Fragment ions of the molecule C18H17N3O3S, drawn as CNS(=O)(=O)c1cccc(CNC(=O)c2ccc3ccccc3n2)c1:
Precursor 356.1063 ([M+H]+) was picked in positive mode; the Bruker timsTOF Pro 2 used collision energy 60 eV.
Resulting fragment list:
Product m/z|I(rel)
235.0866|2
217.0762|4
190.0657|3
128.0498|100
101.0389|11
91.0546|63
77.0391|3
65.0390|5
